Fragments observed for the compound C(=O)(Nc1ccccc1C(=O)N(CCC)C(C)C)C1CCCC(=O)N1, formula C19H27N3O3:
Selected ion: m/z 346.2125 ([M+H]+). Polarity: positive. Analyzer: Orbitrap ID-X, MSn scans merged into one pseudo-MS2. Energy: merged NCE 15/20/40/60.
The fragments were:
strong (>30%): 55.0178 [C3H3O+] 98.0600 [C5H8NO+] 102.1275 [C6H16N+] 245.0922 [C13H13N2O3+]
medium (5-30%): 41.0386 [C3H5+] 43.0542 [C3H7+] 60.0807 [C3H10N+] 70.0651 [C4H8N+] 120.0444 [C7H6NO+] 148.0393 [C8H6NO2+]
weak (<5%): 55.0542 [C4H7+] 92.0494 [C6H6N+]
